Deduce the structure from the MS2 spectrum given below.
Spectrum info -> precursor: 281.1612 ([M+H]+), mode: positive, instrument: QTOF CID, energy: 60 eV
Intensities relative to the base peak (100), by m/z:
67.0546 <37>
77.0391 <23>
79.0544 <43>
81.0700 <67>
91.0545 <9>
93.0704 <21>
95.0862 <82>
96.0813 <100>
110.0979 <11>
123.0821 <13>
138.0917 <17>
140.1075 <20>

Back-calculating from [M+H]+, 281.1612 - 1.0073 yields a neutral mass of 280.1539 Da.
formula_candidates=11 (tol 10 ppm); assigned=C13H20N4O3; error=+1.4 ppm; rdbe=6
Breaking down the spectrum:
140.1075 C8H14NO+, loss of C5H7N3O2
138.0917 C8H12NO+, loss of C5H9N3O2
96.0813 C6H10N+, loss of C7H11N3O3
95.0862 C7H11+, loss of C6H10N4O3
93.0704 C7H9+, loss of C6H12N4O3
81.0700 C6H9+, loss of C7H12N4O3
79.0544 C6H7+, loss of C7H14N4O3
77.0391 C6H5+, loss of C7H16N4O3
67.0546 C5H7+, loss of C8H14N4O3
Best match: O=C(O)CCC1CCCN(C(=O)CCn2cncn2)C1 [C13H20N4O3]
